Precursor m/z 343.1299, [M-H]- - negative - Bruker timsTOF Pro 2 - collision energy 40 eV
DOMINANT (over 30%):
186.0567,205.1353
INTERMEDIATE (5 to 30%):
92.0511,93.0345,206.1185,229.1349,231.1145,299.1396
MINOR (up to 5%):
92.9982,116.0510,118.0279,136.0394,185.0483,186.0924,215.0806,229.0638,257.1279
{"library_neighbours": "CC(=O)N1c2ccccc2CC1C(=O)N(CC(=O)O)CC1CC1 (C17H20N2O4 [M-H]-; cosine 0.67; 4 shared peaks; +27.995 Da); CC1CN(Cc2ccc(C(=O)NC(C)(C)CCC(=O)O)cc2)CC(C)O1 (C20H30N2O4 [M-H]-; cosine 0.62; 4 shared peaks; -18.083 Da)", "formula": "C18H20N2O5", "smiles": "CCC(C)(C)NC(=O)c1ccc(NC(=O)c2ccc(C(=O)O)o2)cc1", "name": "5-({4-[(2-methylbutan-2-yl)carbamoyl]phenyl}carbamoyl)furan-2-carboxylic acid"}
